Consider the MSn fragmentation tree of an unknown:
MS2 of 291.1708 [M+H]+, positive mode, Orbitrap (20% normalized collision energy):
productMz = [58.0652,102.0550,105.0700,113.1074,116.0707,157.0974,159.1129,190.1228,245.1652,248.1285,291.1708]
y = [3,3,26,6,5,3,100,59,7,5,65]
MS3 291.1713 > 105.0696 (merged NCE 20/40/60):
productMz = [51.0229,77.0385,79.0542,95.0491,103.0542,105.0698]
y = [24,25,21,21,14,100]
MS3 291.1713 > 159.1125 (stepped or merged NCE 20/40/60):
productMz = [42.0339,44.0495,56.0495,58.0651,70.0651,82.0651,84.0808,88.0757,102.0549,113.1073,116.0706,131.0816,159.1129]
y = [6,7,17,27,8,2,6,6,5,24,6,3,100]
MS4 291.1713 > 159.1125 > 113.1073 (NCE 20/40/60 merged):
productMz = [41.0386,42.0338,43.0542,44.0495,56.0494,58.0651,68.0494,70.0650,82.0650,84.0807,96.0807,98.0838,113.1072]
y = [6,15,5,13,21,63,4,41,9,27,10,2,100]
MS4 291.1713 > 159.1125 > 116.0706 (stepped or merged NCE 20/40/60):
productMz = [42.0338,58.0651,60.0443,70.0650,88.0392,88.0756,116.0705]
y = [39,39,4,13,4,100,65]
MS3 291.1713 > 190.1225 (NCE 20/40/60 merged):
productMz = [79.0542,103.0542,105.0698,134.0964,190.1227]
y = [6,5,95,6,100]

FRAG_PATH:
C16H23N2O3+ -(C8H14N2O3)-> C8H9+
C16H23N2O3+ -(C9H8O)-> C7H15N2O2+ -(CH2O2)-> C6H13N2+
C16H23N2O3+ -(C9H8O)-> C7H15N2O2+ -(C2H5N)-> C5H10NO2+
C16H23N2O3+ -(C4H7NO2)-> C12H16NO+
formula: C16H22N2O3
name: 2-[4-(2-phenylpropanoyl)-1,4-diazepan-1-yl]acetic acid
smiles: C1CCN(C(=O)C(C)c2ccccc2)CCN1CC(=O)O
